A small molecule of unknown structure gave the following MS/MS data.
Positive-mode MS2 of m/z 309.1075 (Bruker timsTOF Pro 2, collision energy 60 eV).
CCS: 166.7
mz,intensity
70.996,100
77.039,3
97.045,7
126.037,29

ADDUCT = [M+H]+
PRECURSOR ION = C15H18FN2O2S+
DIAGNOSTIC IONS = 77.039 = phenyl
FORMULA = C15H17FN2O2S
SMILES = CCc1nc(CN(C)C(C(=O)O)c2ccccc2F)cs1
